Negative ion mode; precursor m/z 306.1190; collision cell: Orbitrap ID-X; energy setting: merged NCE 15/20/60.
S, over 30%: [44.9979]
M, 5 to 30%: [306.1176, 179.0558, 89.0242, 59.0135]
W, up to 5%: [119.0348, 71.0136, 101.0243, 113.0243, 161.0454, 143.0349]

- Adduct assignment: [M+HCOO]-
- Molecular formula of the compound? C11H19NO6
- What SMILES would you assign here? CC(C#N)C(C)OC1OC(CO)C(O)C(O)C1O
